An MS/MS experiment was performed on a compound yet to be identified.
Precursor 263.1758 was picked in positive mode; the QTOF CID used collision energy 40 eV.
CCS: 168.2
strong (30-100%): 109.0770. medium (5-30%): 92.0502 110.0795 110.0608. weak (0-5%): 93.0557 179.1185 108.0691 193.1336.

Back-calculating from [M+H]+, 263.1758 - 1.0073 yields a neutral mass of 262.1685 Da.
7 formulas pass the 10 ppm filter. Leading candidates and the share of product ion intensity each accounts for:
C8H22N8S -1.1 ppm, 74%
C15H22N2O2 +1.5 ppm, 93%
C13H27O3P -4.8 ppm, 2%
C8H19FN8O +7.4 ppm, 81%
Record: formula C15H22N2O2; mass accuracy +1.5 ppm; RDBE 6; chosen by fragment support.
Here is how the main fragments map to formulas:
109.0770 C6H9N2+, loss of C9H14O2
92.0502 C6H6N+, loss of C9H17NO2
Which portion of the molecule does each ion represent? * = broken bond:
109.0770 *Nc1cccc(N*)c1
It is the C15H22N2O2 compound drawn as CCCCC(=O)Nc1cccc(NC(=O)C(C)C)c1.
